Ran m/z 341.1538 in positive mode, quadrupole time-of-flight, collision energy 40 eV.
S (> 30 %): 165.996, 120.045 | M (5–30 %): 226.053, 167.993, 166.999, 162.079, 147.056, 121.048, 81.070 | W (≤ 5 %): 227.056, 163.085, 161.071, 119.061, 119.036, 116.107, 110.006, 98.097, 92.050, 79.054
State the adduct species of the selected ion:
[M+H]+
Peak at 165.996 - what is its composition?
C7H4NO2S+
Which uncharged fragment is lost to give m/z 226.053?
C6H13NO
Molecular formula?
C16H24N2O4S
Enter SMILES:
CCCS(=O)(=O)Nc1ccccc1C(=O)NC1CC(O)C1(C)C
Give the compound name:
N-(3-hydroxy-2,2-dimethylcyclobutyl)-2-(propane-1-sulfonamido)benzamide
